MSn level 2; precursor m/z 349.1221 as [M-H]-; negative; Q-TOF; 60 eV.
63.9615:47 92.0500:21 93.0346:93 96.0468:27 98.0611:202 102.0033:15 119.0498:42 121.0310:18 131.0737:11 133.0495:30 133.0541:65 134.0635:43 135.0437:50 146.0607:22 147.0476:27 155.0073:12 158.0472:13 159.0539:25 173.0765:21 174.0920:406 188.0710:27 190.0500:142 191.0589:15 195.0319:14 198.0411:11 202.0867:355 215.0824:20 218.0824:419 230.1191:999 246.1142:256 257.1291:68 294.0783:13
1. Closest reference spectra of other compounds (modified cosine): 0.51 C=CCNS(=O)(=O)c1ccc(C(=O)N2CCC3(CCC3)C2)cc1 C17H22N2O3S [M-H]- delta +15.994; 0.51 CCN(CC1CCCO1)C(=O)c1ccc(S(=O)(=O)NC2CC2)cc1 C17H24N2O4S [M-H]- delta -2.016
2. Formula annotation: C17H22N2O4S
3. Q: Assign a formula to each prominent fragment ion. 230.1191 C14H16NO2-; 202.0867 C12H12NO2-; 174.0920 C11H12NO-
4. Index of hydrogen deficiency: 8
5. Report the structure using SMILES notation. c1cc(C(=O)N2CCOCC23CCC3)ccc1S(=O)(=O)NC1CC1
6. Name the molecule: N-cyclopropyl-4-{8-oxa-5-azaspiro[3.5]nonane-5-carbonyl}benzene-1-sulfonamide
